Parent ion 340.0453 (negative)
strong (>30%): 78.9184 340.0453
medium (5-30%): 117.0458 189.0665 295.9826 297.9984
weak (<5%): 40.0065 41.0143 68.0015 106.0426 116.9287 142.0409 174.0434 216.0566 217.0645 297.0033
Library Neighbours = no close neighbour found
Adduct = [M-H]-
Formula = C17H16BrN3
Fragments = 297.9984 C14H9BrN3-, 295.9826 C14H7BrN3-, 78.9184 Br-
Diagnostic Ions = 78.9184 = bromide
Smiles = CC(C)Nc1nc(-c2ccc(Br)cc2)nc2ccccc12
Instrument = Orbitrap ID-X, MSn scans merged into one pseudo-MS2
Collision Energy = stepped or merged NCE 20/40/60
